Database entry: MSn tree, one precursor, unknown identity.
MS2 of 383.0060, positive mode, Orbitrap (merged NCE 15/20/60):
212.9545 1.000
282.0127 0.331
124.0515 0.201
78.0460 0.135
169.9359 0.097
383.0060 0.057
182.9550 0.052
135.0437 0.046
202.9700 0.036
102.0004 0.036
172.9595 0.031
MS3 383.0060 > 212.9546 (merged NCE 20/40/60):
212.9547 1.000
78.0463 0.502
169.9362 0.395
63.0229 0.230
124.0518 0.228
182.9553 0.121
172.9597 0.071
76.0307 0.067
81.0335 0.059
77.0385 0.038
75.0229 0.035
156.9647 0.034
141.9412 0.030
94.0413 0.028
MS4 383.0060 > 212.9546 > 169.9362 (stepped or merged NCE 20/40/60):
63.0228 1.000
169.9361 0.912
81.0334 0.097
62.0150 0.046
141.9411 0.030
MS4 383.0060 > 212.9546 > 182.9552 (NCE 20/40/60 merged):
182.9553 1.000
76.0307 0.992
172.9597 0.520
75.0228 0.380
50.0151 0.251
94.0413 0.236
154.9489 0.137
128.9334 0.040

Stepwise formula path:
C15H16BrN2O3S+ -(C7H10N2OS)-> C8H6BrO2+ -(C2H3O)-> C6H3BrO+
Q: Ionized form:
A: [M+H]+
Q: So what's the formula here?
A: C15H15BrN2O3S
Q: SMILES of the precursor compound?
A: COc1ccc(Br)c(C(=O)N2CCC(Oc3nccs3)C2)c1
